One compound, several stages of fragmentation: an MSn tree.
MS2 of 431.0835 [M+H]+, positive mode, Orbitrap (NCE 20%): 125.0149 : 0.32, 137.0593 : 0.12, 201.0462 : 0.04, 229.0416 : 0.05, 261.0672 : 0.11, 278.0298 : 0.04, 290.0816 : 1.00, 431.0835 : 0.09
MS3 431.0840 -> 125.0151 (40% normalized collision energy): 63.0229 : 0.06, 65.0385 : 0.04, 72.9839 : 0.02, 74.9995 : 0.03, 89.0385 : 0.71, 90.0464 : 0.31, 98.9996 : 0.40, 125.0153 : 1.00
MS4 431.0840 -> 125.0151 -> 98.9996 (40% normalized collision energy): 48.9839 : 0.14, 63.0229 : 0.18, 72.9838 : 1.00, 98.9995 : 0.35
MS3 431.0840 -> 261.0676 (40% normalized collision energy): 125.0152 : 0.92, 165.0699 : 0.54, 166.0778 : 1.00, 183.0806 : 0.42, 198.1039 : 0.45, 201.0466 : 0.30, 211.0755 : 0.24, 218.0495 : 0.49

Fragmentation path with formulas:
C21H20ClN2O4S+ -(C14H14N2O4S)-> C7H6Cl+ -(C2H2)-> C5H4Cl+
Q: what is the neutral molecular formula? C21H19ClN2O4S. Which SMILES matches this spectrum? COc1cccc(C=NNS(=O)(=O)c2ccccc2)c1OCc1cccc(Cl)c1. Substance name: N'-{2-[(3-chlorobenzyl)oxy]-3-methoxybenzylidene}benzenesulfonohydrazide.
